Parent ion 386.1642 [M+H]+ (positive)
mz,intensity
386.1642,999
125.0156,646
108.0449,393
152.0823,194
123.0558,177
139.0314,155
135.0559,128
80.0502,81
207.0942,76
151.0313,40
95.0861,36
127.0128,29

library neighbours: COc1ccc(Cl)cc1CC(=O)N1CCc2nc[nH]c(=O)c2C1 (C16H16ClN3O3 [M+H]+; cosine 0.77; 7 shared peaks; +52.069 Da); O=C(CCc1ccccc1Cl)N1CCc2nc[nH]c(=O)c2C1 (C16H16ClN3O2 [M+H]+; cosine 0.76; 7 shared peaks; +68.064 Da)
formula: C21H24ClN3O2
fragments: 152.0823 C7H10N3O+; 139.0314 C8H8Cl+; 125.0156 C7H6Cl+; 123.0558 C6H7N2O+; 108.0449 C6H6NO+
diagnostic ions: 125.0156 = chlorobenzyl
smiles: O=C(N1CCc2nc[nH]c(=O)c2C1)C1(Cc2cccc(Cl)c2)CCCCC1
instrument: Bruker timsTOF Pro 2
collision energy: 20/40/60 eV combined
ccs: 183.4
